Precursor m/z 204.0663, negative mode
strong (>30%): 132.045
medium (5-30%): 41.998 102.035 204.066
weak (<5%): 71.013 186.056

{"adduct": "[M-H]-", "neutral_mass": "205.0739", "candidate_formulas": "C11H11NO3 (-1.5 ppm), C6H12ClN5O (+2.6 ppm), C5H12N5O2P (+3.5 ppm), C6H11F4NO2 (+4.8 ppm); 5 CHNOPSFCl formulas within 5 ppm", "formula": "C11H11NO3", "fragments": "132.045 C8H6NO-, 102.035 C7H4N-, 41.998 CNO-", "diagnostic_ions": "41.998 = cyanate", "smiles": "O=C(O)CCN1Cc2ccccc2C1=O", "instrument": "Orbitrap ID-X", "collision_energy": "NCE 20/30/60 merged"}
